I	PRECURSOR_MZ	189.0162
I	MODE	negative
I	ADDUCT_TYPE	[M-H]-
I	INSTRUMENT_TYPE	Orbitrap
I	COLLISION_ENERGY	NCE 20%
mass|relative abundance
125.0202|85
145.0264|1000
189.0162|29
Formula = C8H5F3O2
Smiles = O=C(O)c1ccc(C(F)F)cc1F
